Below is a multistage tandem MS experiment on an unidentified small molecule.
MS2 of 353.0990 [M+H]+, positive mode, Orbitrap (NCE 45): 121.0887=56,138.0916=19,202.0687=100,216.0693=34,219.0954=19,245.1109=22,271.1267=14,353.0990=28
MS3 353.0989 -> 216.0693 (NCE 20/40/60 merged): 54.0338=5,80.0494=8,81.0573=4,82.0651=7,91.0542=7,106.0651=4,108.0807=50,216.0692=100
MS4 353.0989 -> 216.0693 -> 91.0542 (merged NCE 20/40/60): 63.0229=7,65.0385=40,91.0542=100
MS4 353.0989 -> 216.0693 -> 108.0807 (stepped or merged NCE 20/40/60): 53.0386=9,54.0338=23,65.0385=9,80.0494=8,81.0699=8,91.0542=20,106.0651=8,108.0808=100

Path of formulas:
C16H21N2O3S2+ -(C7H7NS)-> C9H14NO3S+ -(C2H7NO3S)-> C7H7+
C16H21N2O3S2+ -(C7H7NS)-> C9H14NO3S+ -(C2H4O3S)-> C7H10N+
Q: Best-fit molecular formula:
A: C16H20N2O3S2
Q: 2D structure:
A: O=S1(=O)CC(O)C(N2CCC(c3nc4ccccc4s3)CC2)C1
